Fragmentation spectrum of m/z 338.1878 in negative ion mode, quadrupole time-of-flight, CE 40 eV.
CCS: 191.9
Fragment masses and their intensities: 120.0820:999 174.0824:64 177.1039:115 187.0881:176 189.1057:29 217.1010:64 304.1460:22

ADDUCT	[M-H]-
FORMULA	C20H25N3O2
SMILES	CCc1ccccc1NC(=O)CNc1cc(C(=O)N(C)C)ccc1C
